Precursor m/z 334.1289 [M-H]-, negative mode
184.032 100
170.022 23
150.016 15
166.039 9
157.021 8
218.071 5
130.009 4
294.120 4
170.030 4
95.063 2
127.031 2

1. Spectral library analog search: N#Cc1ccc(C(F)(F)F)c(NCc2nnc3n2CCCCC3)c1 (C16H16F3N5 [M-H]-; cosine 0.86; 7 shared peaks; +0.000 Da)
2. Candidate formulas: C16H16F3N5 (+1.2 ppm), C13H17F4N5O (-2.2 ppm), C9H21F3N5O3P (+8.3 ppm); 52 CHNOPSFCl formulas within 10 ppm
3. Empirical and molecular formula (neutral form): C16H16F3N5
4. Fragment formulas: 170.022 C8H3F3N-; 157.021 C9H2FN2-; 150.016 C8H2F2N-
5. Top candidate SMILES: N#Cc1cc(NCc2nnc3n2CCCCC3)ccc1C(F)(F)F
6. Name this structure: 5-[({5H,6H,7H,8H,9H-[1,2,4]triazolo[4,3-a]azepin-3-yl}methyl)amino]-2-(trifluoromethyl)benzonitrile
7. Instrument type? Bruker timsTOF Pro 2
8. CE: 60 eV
9. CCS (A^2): 172.5
